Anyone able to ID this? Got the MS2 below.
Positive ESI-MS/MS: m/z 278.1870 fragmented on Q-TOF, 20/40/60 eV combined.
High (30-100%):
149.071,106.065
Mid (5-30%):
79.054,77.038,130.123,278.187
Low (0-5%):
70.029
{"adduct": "[M+H]+", "neutral_mass": "277.1790", "precursor_ion": "C15H24N3O2+", "fragments": "149.071 C8H9N2O+, 106.065 C7H8N+, 79.054 C6H7+", "formula": "C15H23N3O2", "rdbe": "6", "groups": "urea, pyridine, morpholine", "smiles": "CCC1(C)CN(C(=O)NCc2cccc(C)n2)CCO1"}
